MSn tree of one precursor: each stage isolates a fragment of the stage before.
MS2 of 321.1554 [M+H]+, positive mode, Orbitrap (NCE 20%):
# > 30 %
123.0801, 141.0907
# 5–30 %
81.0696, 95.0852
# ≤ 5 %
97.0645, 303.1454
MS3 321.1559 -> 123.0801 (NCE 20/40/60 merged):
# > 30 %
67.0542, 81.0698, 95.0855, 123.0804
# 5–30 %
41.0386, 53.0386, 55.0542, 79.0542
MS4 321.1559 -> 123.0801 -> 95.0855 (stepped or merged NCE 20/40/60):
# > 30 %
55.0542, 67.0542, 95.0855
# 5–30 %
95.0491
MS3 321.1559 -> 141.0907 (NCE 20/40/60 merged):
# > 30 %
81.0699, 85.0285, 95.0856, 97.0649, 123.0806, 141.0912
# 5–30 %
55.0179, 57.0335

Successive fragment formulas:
C15H21N4O4+ -(C7H10N4O3)-> C8H11O+ -(CO)-> C7H11+
C15H21N4O4+ -(C7H8N4O2)-> C8H13O2+
Formula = C15H20N4O4
Smiles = Cn1ncc2c(=O)[nH]c(COC(=O)CCC3CCCCO3)nc21
